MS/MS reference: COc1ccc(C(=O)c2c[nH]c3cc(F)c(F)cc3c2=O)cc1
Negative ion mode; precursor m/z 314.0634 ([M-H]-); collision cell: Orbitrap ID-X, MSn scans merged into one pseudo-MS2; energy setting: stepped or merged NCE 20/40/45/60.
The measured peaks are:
Mass  Int.
194.040  12
241.033  12
269.028  14
270.036  35
271.044  7
297.023  14
298.031  100
314.062  46
